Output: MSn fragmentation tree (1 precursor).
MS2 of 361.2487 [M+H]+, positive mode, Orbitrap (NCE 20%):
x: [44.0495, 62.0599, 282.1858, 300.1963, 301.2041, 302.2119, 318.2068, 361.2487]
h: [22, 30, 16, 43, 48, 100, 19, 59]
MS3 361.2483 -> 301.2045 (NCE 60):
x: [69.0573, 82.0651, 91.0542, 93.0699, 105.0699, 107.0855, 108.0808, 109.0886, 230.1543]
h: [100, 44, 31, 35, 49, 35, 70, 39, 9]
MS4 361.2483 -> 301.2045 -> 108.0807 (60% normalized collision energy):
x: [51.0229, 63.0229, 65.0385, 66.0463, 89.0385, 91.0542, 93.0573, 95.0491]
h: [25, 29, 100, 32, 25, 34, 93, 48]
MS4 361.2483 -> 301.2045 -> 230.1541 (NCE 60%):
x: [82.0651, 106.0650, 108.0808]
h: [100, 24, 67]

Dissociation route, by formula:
C21H33N2O3+ -(C2H6NO)-> C19H27NO2+ -(C12H17O2)-> C7H10N+
C21H33N2O3+ -(C2H6NO)-> C19H27NO2+ -(C4H7O)-> C15H20NO+
{"formula": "C21H32N2O3", "class": "Lipids and lipid-like molecules > Steroids and steroid derivatives > Androstane steroids", "name": "Istaroxime", "smiles": "CC12CCC3C(CC(=O)C4CC(=NOCCN)CCC43C)C1CCC2=O"}
